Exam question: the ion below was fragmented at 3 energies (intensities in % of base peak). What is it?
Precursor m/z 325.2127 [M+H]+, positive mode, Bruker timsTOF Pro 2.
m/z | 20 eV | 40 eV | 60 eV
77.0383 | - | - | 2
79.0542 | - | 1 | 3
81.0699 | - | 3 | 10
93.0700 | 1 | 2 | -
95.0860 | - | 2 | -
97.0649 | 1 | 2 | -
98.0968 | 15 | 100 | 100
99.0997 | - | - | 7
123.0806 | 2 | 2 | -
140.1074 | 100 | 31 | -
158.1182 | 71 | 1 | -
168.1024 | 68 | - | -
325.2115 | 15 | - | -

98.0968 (C6H12N+) becomes the base peak at high energy, while 140.1074 (C8H14NO+) holds that role at low energy.
Assign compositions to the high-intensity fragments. 168.1024 C9H14NO2+; 158.1182 C8H16NO2+; 140.1074 C8H14NO+; 98.0968 C6H12N+. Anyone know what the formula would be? C17H28N2O4. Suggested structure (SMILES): C12(CCOCC1)C(O)CC2NC(=O)C1(NC(C)=O)CCCCC1.
